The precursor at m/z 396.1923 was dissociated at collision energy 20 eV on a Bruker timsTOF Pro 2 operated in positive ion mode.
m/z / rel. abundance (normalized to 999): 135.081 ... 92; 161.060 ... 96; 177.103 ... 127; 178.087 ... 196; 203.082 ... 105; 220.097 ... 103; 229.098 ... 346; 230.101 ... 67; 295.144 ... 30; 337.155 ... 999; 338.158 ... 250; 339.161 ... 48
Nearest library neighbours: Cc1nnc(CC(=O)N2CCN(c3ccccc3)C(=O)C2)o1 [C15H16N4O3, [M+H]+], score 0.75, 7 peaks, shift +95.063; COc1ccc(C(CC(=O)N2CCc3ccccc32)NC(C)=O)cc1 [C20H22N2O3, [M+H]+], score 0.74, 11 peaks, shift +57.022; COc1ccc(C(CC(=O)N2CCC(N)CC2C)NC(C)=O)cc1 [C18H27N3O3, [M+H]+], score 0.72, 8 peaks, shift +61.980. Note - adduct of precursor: [M+H]+. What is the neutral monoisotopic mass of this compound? 395.1845. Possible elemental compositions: C22H25N3O4 (+1.3 ppm), C21H28F2NO2P (+6.2 ppm), C13H28F3N3O7 (-7.4 ppm), C25H27ClFN (+8.6 ppm), C18H27FN5O2P (-9.2 ppm); 81 CHNOPSFCl formulas within 10 ppm. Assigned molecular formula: C22H25N3O4. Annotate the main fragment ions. 337.155 C20H21N2O3+; 229.098 C13H13N2O2+; 203.082 C11H11N2O2+; 178.087 C10H12NO2+; 177.103 C10H13N2O+. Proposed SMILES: COc1ccc(C(CC(=O)Nc2ccc3c(c2)CCN3C(C)=O)NC(C)=O)cc1.
